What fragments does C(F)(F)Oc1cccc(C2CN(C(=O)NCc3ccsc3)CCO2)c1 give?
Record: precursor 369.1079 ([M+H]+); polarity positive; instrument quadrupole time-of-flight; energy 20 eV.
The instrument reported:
- Abundant (>30%): 230.099; 369.108 [C17H19F2N2O3S+]
- Less abundant (5-30%): 97.011; 190.087; 256.078 [C12H12F2NO3+]; 329.095 [C17H17N2O3S+]
- Low abundance (<5%): 124.022
CCS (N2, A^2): 180.0
